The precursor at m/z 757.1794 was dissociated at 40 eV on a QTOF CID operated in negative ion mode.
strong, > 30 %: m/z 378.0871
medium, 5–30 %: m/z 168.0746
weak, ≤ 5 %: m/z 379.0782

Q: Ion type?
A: [2M-H]-
Q: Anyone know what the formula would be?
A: C17H18ClN3O5
Q: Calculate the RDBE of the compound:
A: 10
